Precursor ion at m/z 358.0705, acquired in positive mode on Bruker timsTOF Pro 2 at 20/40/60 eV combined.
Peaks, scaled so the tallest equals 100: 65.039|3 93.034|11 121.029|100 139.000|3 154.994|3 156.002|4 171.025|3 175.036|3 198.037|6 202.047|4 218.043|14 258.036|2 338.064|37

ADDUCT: [M+H]+
NEUTRAL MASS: 357.0624
PRECURSOR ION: C16H12F4NO4+
FRAGMENTS: 338.064 C16H11F3NO4+, 121.029 C7H5O2+, 93.034 C6H5O+
NEUTRAL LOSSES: FH (hydrogen fluoride) to 338.064
FORMULA: C16H11F4NO4
RDBE: 10
GROUPS: ester; amide; methoxy; benzene ring; aryl fluoride
SMILES: C(F)(F)Oc1ccccc1C(=O)Nc1cc(C(=O)OC)c(F)cc1F
